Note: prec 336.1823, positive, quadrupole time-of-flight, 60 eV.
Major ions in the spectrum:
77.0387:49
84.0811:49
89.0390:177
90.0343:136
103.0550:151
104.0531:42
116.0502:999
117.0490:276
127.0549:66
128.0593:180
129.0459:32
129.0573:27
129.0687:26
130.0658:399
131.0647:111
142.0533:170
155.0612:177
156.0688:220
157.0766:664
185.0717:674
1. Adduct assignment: [M+H]+
2. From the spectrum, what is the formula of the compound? C19H21N5O
3. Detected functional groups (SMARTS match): amide, benzene ring, piperidine, imidazole, pyrazole
4. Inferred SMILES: Cc1ccnn1-c1ccc(C(=O)N2CCCCC2c2ncc[nH]2)cc1
5. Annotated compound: 2-(1H-imidazol-2-yl)-1-[4-(5-methyl-1H-pyrazol-1-yl)benzoyl]piperidine
